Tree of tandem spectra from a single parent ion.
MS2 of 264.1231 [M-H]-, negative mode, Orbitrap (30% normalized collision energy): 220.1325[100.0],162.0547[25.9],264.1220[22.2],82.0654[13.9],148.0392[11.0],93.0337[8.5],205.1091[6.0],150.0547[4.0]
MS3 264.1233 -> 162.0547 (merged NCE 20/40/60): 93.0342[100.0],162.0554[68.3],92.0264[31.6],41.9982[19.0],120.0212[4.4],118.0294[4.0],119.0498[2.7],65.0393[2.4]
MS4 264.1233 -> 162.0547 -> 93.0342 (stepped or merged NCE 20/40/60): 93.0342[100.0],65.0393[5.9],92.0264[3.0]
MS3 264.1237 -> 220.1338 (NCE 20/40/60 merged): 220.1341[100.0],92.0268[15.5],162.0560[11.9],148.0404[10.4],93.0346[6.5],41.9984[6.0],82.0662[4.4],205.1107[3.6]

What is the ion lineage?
C14H18NO4- -(CO2)-> C13H18NO2-
Determine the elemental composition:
C14H19NO4
Candidate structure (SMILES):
COc1ccc(C(=O)NC(CC(C)C)C(=O)O)cc1
